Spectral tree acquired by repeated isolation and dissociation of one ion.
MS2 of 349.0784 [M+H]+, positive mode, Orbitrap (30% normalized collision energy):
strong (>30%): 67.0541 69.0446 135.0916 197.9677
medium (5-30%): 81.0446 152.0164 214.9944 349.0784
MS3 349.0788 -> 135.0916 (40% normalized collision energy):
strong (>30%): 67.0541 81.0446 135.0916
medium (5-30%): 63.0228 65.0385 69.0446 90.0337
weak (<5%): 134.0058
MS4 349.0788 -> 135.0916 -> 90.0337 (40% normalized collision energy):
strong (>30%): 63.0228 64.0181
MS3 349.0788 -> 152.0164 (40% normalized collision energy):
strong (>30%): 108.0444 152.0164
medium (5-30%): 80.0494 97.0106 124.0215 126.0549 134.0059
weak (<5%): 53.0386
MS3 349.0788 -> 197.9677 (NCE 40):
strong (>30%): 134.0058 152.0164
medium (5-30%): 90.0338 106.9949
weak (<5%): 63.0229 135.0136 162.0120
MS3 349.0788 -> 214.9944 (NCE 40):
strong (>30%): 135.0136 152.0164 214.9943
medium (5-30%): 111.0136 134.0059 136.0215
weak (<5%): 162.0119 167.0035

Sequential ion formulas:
C15H17N4O2S2+ -(C7H6N2O2S2)-> C8H11N2+ -(C2H7N)-> C6H4N+
C15H17N4O2S2+ -(C8H13N3)-> C7H4NO2S2+
C15H17N4O2S2+ -(C8H10N2)-> C7H7N2O2S2+
Which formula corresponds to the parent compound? C15H16N4O2S2. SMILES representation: O=S(=O)(NC1CC(Cn2cccn2)C1)c1cnc2ccsc2c1.
